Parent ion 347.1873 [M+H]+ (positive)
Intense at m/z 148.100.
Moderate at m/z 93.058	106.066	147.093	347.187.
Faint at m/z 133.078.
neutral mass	346.1794
formula	C21H22N4O
smiles	N#Cc1ccc(N2CCCC(N(Cc3ccncc3)C3CC3)C2=O)cc1
name	4-(3-{cyclopropyl[(pyridin-4-yl)methyl]amino}-2-oxopiperidin-1-yl)benzonitrile
instrument	Bruker timsTOF Pro 2
collision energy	20 eV
ccs	193.2
